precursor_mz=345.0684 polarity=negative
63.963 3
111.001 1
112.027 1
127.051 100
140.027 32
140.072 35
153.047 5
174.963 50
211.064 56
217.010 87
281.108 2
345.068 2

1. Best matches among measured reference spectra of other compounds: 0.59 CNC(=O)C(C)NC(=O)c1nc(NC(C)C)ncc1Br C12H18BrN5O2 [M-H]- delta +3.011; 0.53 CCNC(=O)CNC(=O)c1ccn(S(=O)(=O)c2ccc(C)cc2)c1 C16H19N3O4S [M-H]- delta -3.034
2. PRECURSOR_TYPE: [M-H]-
3. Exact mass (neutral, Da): 346.0754
4. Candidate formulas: C21H15O3P (-0.6 ppm), C14H19ClN2O4S (+0.8 ppm), C10H17F6O4P (-3.4 ppm), C12H18ClF3N2O2S (+7.8 ppm), C16H15FN4S2 (+10.0 ppm); 114 CHNOPSFCl formulas within 10 ppm
5. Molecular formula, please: C14H19ClN2O4S
6. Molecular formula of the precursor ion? C14H18ClN2O4S-
7. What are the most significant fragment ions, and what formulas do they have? 217.010 C9H10ClO2S-, 174.963 C6H4ClO2S-, 140.072 C7H10NO2-, 127.051 C5H7N2O2-
8. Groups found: amide, sulfone, benzene ring, aryl chloride
9. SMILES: CNC(=O)C(C)NC(=O)C(C)(C)S(=O)(=O)c1ccc(Cl)cc1
10. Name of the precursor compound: 2-(4-chlorobenzenesulfonyl)-2-methyl-N-[(1R)-1-(methylcarbamoyl)ethyl]propanamide
11. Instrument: Bruker timsTOF Pro 2
12. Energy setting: 20 eV
13. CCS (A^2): 173.8
